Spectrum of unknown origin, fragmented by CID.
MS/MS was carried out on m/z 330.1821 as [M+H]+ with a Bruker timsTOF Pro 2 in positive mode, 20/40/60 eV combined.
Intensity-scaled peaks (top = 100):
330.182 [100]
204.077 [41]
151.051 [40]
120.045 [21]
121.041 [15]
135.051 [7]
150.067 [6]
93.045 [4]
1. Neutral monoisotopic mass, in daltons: 329.1739
2. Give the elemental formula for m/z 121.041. C6H5N2O+
3. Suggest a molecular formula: C18H23N3O3
4. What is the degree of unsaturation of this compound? 9
5. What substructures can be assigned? alcohol; methoxy; pyridine
6. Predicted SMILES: COc1cnccc1-c1noc(C2CC(O)(C3CCCCC3)C2)n1
7. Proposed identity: 1-cyclohexyl-3-[3-(3-methoxypyridin-4-yl)-1,2,4-oxadiazol-5-yl]cyclobutan-1-ol
